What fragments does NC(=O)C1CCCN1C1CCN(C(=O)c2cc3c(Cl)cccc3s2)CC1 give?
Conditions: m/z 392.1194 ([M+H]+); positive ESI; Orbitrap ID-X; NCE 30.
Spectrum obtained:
+++ above 30% of base peak	278.0406 [C14H13ClNOS+]; 194.9667 [C9H4ClOS+]; 110.0964 [C7H12N+]
++ 5-30%	392.1195 [C19H23ClN3O2S+]; 347.0980 [C18H20ClN2OS+]; 180.9875; 127.0865 [C6H11N2O+]; 115.0866 [C5H11N2O+]; 70.0650 [C4H8N+]
+ below 5%	110.0601 [C6H8NO+]
